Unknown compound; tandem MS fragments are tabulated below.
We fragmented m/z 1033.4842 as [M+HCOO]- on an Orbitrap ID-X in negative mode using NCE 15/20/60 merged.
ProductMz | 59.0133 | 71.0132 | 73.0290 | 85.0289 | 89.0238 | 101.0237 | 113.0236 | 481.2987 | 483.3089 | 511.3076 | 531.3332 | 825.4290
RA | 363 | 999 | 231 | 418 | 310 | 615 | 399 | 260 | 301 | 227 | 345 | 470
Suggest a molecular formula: C48H76O21. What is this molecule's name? Esculentoside H. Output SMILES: C1(CO)OC(OC(=O)C23CCC(C)(C(=O)OC)CC2C2=CCC4C5(C)CC(O)C(OC6OCC(OC7OC(CO)C(O)C(O)C7O)C(O)C6O)C(C)(CO)C5CCC4(C)C2(C)CC3)C(O)C(O)C1O.
